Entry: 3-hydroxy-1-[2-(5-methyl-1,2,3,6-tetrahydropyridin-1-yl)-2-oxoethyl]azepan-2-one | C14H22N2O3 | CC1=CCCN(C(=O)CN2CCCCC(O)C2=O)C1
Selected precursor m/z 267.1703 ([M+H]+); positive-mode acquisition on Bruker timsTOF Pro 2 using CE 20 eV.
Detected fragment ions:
HIGH (over 30%): 170.0819, 142.0882 | MID (5 to 30%): 170.0855, 114.0913
